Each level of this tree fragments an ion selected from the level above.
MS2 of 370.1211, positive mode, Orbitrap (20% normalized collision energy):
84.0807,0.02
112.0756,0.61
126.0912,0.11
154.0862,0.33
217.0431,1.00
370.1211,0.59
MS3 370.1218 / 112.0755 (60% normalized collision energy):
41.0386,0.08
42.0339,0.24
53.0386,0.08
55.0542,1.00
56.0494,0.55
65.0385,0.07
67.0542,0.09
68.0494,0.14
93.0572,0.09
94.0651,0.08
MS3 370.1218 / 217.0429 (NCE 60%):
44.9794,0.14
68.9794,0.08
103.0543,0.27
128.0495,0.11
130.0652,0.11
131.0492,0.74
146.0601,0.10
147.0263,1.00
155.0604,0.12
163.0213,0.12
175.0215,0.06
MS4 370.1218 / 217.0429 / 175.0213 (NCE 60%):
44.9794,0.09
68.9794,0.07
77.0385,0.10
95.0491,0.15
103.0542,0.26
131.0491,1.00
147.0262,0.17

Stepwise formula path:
C19H20N3O3S+, minus C13H10N2O2S gives C6H10NO+
C19H20N3O3S+, minus C8H11NO2 gives C11H9N2OS+, minus CH2N2 gives C10H7OS+
- Ion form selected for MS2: [M+H]+
- Composition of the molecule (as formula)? C19H19N3O3S
- What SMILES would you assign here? CC(=O)N1CCC(C(=O)Nc2nc(-c3cc4ccccc4o3)cs2)CC1
